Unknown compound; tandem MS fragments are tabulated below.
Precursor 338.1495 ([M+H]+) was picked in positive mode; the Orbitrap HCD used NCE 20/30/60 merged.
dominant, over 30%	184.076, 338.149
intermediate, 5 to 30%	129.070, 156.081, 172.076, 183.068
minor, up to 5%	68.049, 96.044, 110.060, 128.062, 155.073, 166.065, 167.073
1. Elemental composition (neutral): C19H19N3O3
2. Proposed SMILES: Cc1noc(C)c1CC(=O)NCc1cccnc1Oc1ccccc1
3. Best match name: 2-(3,5-DIMETHYL-1,2-OXAZOL-4-YL)-N-[(2-PHENOXYPYRIDIN-3-YL)METHYL]ACETAMIDE
